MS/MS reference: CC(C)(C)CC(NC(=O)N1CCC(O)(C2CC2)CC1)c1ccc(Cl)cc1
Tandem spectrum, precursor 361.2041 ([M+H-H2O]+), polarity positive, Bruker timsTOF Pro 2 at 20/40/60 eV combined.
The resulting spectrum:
361.205 978
167.118 999
139.031 499
125.016 559
124.113 242
95.086 113
Ion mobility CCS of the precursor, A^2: 200.3
